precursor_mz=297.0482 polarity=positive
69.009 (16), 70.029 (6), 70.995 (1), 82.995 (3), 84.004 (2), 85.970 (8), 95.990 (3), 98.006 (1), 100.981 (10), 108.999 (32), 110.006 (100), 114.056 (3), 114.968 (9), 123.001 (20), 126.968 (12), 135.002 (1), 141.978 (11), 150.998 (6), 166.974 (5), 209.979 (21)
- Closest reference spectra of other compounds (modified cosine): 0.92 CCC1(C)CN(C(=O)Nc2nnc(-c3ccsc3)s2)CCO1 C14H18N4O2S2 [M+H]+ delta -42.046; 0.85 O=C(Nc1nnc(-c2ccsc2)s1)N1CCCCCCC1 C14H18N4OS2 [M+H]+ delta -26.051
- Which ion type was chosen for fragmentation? [M+H]+
- Top-ranked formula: C11H12N4O2S2
- Fragment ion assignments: 209.979 C7H4N3OS2+; 166.974 C6H3N2S2+; 70.029 C3H4NO+; 69.009 C2HN2O+
- Which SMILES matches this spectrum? s1ccc(-c2nnc(NC(=O)N3CCOCC3)s2)c1
- MS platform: Bruker timsTOF Pro 2
- Which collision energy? 60 eV
- Collision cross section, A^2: 165.0
